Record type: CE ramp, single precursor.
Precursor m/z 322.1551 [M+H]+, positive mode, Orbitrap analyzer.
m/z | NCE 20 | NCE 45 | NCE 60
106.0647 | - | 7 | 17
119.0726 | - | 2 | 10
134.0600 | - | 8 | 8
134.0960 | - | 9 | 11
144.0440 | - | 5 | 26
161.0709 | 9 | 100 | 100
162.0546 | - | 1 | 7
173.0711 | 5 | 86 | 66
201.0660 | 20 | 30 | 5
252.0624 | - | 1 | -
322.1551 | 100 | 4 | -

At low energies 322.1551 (C19H20N3O2+) dominates the spectrum; 161.0709 (C9H9N2O+) does so at high energies.
1. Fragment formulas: 201.0660 C11H9N2O2+, 173.0711 C10H9N2O+, 161.0709 C9H9N2O+, 144.0440 C9H6NO+, 134.0960 C9H12N+, 119.0726 C8H9N+, 106.0647 C7H8N+
2. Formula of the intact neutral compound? C19H19N3O2
3. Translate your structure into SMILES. C(C)c1ccccc1NC(=O)COc1nc(C)nc2ccccc12
